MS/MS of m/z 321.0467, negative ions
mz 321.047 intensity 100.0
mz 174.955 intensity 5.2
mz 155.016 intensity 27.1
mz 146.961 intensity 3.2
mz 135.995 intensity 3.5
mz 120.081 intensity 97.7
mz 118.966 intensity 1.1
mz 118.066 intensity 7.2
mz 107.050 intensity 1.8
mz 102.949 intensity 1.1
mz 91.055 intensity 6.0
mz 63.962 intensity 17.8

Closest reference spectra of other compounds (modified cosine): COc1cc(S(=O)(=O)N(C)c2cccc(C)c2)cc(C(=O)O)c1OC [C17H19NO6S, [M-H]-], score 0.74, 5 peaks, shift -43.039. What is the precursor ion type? [M-H]-. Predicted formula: C15H15ClN2O2S. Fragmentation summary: 155.016 C7H7O2S-; 135.995 C7H3ClN-; 120.081 C8H10N-; 118.066 C8H8N-; 91.055 C7H7-; 63.962 O2S-. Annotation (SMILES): CN=C(NS(=O)(=O)c1ccc(C)cc1)c1ccc(Cl)cc1. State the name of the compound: (E)-4-chloro-N-methyl-N'-tosylbenzimidamide. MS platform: Orbitrap ID-X. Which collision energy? NCE 20/30/45/60 merged.
